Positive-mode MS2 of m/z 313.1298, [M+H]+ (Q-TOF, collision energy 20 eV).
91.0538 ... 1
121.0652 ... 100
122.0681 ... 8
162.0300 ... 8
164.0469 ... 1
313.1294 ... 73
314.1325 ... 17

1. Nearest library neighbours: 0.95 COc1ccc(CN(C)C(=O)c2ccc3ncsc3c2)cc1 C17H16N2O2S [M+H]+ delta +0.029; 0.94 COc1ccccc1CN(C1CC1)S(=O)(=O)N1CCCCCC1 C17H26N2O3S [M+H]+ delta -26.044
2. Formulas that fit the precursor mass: C16H16N4O3 (+0.9 ppm), C11H17ClN8O (+3.6 ppm), C9H13FN10O2 (+5.8 ppm); 41 CHNOPSFCl formulas within 10 ppm
3. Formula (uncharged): C16H16N4O3
4. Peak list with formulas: 162.0300 C7H4N3O2+, 121.0652 C8H9O+
5. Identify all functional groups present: amide; methoxy; benzene ring; pyridine; imidazole
6. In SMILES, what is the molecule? COc1cccc(CN(C)C(=O)c2cnc3[nH]c(=O)[nH]c3c2)c1
